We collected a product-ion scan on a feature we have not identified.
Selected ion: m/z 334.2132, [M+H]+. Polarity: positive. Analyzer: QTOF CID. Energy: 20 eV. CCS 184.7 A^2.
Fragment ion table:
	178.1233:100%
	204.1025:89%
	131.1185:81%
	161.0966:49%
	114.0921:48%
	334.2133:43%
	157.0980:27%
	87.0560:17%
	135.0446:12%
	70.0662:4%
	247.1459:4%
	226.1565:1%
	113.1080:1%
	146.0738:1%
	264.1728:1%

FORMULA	C18H27N3O3
SMILES	CC(C)C(=O)NCCNC(=O)N1CCCC1c1ccc(OC)cc1
